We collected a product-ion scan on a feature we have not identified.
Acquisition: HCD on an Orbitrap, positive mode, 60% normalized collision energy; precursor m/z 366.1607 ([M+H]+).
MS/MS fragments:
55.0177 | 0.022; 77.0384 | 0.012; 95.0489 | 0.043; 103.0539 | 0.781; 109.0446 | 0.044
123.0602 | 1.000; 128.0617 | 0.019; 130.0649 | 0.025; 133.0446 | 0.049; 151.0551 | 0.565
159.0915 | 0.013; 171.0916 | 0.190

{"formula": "C21H20FN3O2", "smiles": "Cc1nn(CC(=O)NC2CCOc3ccc(F)cc32)cc1-c1ccccc1"}
